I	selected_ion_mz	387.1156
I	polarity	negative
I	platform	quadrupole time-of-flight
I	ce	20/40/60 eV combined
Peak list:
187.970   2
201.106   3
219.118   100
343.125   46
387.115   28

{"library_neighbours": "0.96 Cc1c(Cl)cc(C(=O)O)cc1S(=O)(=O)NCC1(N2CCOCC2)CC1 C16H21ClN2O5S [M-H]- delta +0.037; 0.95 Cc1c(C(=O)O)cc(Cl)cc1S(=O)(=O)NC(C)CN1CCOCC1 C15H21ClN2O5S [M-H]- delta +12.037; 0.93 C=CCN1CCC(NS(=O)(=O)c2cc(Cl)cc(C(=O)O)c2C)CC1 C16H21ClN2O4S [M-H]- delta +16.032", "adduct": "[M-H]-", "formula": "C17H25ClN2O4S", "fragments": "343.125 C16H24ClN2O2S-; 219.118 C9H19N2O2S-; 201.106 C9H17N2OS-", "groups": "carboxylic acid, tertiary amine, sulfonamide, benzene ring, piperidine, aryl chloride", "smiles": "Cc1c(C(=O)O)cc(Cl)cc1S(=O)(=O)NCC1N(C)CCCC1(C)C"}
